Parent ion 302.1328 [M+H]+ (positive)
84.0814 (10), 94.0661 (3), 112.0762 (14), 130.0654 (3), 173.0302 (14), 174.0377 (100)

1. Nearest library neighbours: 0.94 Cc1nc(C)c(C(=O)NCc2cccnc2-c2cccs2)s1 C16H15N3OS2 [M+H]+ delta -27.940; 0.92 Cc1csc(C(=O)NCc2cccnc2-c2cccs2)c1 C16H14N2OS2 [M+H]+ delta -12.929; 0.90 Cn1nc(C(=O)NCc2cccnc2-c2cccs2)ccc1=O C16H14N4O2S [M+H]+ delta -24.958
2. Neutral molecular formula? C16H19N3OS
3. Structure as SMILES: O=C(NC(c1ccccc1)c1nccs1)C1CCNCC1
4. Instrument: Bruker timsTOF Pro 2
5. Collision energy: 40 eV
6. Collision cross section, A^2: 174.5
